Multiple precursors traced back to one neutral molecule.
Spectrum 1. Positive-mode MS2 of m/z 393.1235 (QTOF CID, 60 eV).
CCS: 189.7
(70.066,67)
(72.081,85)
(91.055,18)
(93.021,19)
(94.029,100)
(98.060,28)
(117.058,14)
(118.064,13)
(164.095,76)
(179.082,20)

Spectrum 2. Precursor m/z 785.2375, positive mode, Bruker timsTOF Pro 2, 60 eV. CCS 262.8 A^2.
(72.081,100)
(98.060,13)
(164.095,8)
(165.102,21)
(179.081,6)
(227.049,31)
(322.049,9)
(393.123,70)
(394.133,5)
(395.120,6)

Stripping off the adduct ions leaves 392.1162 from 393.1235 as [M+H]+, 392.1151 from 785.2375 as [2M+H]+.
Formula:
C17H20N4O5S
Annotate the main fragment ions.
from the [2M+H]+ precursor, 322.049 C13H12N3O5S+, 165.102 C9H13N2O+, 98.060 C5H8NO+, 72.081 C4H10N+
Deduced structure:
CCc1ccc(NS(=O)(=O)c2c[nH]c(C(=O)N3CCCC3)c2)cc1[N+](=O)[O-]
Proper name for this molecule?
N-(4-ethyl-3-nitrophenyl)-5-(pyrrolidine-1-carbonyl)-1H-pyrrole-3-sulfonamide
